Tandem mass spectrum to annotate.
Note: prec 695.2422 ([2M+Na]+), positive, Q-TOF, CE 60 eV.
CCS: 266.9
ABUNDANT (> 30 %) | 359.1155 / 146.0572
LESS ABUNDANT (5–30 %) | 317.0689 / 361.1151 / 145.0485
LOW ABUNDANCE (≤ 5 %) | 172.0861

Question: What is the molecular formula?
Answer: C15H20N4O3S
Question: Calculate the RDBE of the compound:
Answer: 8
Question: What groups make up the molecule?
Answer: sulfonamide, benzene ring
Question: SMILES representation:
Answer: S(=O)(=O)(c1ccc(OC(C)C)c(C)c1)N1CCCn2ncnc21
Question: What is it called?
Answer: 4-[3-methyl-4-(propan-2-yloxy)benzenesulfonyl]-4H,5H,6H,7H-[1,2,4]triazolo[1,5-a]pyrimidine
